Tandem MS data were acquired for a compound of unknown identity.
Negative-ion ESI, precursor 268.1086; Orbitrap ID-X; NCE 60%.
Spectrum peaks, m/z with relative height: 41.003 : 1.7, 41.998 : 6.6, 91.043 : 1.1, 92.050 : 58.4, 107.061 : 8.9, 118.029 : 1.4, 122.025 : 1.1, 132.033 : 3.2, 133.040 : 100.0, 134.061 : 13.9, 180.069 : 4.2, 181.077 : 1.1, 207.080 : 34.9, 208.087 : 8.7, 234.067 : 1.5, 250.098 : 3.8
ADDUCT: [M-H]-
FORMULA: C15H15N3O2
NAME: Tacedinaline
SMILES: CC(=O)Nc1ccc(C(=O)Nc2ccccc2N)cc1
